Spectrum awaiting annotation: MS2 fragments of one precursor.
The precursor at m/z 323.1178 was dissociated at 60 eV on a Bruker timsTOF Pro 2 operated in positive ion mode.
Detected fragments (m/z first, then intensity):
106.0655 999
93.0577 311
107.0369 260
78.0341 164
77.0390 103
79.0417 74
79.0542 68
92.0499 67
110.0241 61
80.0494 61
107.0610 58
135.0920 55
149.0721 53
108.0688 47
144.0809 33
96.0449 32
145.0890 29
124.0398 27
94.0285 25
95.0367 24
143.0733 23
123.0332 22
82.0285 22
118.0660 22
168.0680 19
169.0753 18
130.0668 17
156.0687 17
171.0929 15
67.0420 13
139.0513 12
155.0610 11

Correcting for [M+H]+, the parent compound comes out at 323.1178 - 1.0073 = 322.1105 Da.
Elemental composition C14H18N4O3S (+1.7 ppm, RDBE 8), picked from 60 formulas within 10 ppm.
Breaking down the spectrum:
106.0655 C7H8N+, loss of C7H11N3O3S
93.0577 C6H7N+, loss of C8H12N3O3S
92.0499 C6H6N+, loss of C8H13N3O3S
80.0494 C5H6N+, loss of C9H13N3O3S
79.0417 C5H5N+, loss of C9H14N3O3S
78.0341 C5H4N+, loss of C9H15N3O3S
77.0390 C6H5+, loss of C8H14N4O3S
Substructures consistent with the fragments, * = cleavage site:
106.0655 *CCc1cccnc1
93.0577 *Cc1cccnc1
92.0499 *Cc1cccnc1
80.0494 *c1cccnc1
Our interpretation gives 1-methyl-4-(methylsulfamoyl)-N-[2-(pyridin-3-yl)ethyl]-1H-pyrrole-2-carboxamide (C14H18N4O3S): CNS(=O)(=O)c1cc(C(=O)NCCc2cccnc2)n(C)c1
